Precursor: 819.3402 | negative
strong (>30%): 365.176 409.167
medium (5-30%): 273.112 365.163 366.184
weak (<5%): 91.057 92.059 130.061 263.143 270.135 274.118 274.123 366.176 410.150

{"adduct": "[2M-H]-", "formula": "C25H22N4O2", "smiles": "Cn1cnc(C=C2CN(Cc3ccccc3)Cc3c2nc2ccccc2c3C(=O)O)c1", "name": "2-benzyl-4-[(1-methyl-1H-imidazol-4-yl)methylidene]-1H,2H,3H,4H-benzo[b]1,6-naphthyridine-10-carboxylic acid", "instrument": "Bruker timsTOF Pro 2", "collision_energy": "20/40/60 eV combined"}
